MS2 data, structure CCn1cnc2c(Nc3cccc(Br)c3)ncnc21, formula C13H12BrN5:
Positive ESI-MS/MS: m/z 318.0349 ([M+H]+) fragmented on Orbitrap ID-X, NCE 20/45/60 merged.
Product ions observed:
184.0743	2
210.0774	56
211.0853	6
238.1087	26
290.0037	14
318.0348	100
